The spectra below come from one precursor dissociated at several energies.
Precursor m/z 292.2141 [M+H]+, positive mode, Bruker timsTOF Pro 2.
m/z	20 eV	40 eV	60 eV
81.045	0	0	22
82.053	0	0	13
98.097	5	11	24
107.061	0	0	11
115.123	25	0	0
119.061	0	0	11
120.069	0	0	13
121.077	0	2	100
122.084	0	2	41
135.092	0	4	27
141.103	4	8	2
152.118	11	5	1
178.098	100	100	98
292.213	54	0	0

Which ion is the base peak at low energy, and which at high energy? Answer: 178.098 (C9H12N3O+) and 121.077 (C7H9N2+), respectively.
Q: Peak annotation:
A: 178.098 C9H12N3O+; 152.118 C8H14N3+; 135.092 C8H11N2+; 122.084 C7H10N2+; 121.077 C7H9N2+; 120.069 C7H8N2+; 119.061 C7H7N2+; 115.123 C6H15N2+
Q: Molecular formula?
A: C15H25N5O
Q: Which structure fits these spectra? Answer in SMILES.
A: N(CC1CCCN1C)C(=O)NCC1CCn2ccnc2C1
Q: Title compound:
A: 1-({5H,6H,7H,8H-imidazo[1,2-a]pyridin-7-yl}methyl)-3-[(1-methylpyrrolidin-2-yl)methyl]urea
